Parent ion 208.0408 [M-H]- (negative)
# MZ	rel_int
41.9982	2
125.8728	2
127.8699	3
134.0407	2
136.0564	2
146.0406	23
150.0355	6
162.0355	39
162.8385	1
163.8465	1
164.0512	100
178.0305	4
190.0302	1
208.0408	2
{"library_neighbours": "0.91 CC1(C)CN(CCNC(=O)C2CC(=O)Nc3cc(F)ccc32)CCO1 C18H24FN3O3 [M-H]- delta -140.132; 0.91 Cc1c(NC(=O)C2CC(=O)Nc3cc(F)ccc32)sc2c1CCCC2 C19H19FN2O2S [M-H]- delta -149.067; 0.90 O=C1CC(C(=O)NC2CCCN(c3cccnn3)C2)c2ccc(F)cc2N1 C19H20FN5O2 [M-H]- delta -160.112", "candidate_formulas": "C6H7N7S (-1.4 ppm), C7H13Cl2N3 (-2.8 ppm), C10H8FNO3 (-3.6 ppm); 6 CHNOPSFCl formulas within 5 ppm", "formula": "C10H8FNO3", "precursor_ion": "C10H7FNO3-", "fragments": "178.0305 C9H5FNO2-; 164.0512 C9H7FNO-; 162.0355 C9H5FNO-; 150.0355 C8H5FNO-; 146.0406 C9H5FN-", "groups": "carboxylic acid, lactam, benzene ring, aryl fluoride", "smiles": "O=C1CC(C(=O)O)c2ccc(F)cc2N1", "instrument": "Orbitrap ID-X", "collision_energy": "NCE 20%"}
